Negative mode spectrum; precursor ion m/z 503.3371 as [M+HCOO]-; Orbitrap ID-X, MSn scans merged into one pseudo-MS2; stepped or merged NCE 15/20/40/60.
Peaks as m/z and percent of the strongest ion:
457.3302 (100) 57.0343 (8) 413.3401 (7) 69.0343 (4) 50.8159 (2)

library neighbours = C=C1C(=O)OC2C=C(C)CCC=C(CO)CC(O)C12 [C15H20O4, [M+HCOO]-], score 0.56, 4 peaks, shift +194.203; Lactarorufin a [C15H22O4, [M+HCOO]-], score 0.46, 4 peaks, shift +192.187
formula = C29H46O4
precursor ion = C30H47O6-
fragments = 457.3302 C29H45O4-, 69.0343 C4H5O-, 57.0343 C3H5O-
class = Lipids and lipid-like molecules > Steroids and steroid derivatives > Oxosteroids
smiles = CC(=O)C1CCC2(C(=O)O)CCC3(C)C(CCC4C5(C)CCC(O)C(C)(C)C5CCC43C)C12
name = Platanic acid
reported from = Melaleuca ericifolia, Melaleuca leucadendra
